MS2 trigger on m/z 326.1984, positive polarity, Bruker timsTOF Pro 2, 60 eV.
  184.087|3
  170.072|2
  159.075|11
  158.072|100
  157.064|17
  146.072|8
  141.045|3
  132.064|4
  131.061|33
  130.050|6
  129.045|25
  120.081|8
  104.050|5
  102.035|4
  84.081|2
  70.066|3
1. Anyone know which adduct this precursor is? [M+H]+
2. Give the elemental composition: C18H23N5O
3. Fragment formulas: 184.087 C11H10N3+, 158.072 C9H8N3+, 146.072 C8H8N3+, 131.061 C8H7N2+, 129.045 C8H5N2+, 70.066 C4H8N+
4. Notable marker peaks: 84.081 = tetrahydropyridinium (piperidine type)
5. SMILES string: C=CCNC(=O)N(C)C1CCN(c2ncnc3ccccc23)CC1
